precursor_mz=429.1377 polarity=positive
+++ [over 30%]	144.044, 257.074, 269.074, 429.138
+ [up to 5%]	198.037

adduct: [M+H]+
candidate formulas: C20H25FO7S (-0.2 ppm), C24H20N4O2S (-0.6 ppm), C22H22FN2O4P (+0.7 ppm), C19H23F2N2O5P (-2.0 ppm), C22H25N2O3PS (-4.5 ppm); 122 CHNOPSFCl formulas within 5 ppm
formula: C24H20N4O2S
fragments: 269.074 C15H13N2OS+, 257.074 C14H13N2OS+, 198.037 C12H8NS+, 144.044 C9H6NO+
smiles: O=C(NCc1ccc2c(c1)Sc1ncccc1C(=O)N2CC)c1cccc2[nH]ccc12
name: N-[(6-ETHYL-5-OXO-5,6-DIHYDROPYRIDO[2,3-B][1,5]BENZOTHIAZEPIN-9-YL)METHYL]-1H-INDOLE-4-CARBOXAMIDE
instrument: Orbitrap ID-X
collision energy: NCE 20
